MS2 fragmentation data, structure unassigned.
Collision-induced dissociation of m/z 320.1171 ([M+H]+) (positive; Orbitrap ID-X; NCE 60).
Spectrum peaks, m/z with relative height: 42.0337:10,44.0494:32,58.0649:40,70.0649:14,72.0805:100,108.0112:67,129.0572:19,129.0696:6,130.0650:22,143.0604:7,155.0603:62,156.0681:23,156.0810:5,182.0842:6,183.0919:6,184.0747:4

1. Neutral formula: C14H17N5O2S
2. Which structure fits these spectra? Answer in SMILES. CN(C)S(=O)(=O)CCn1cc(-c2ccc3[nH]ccc3c2)nn1
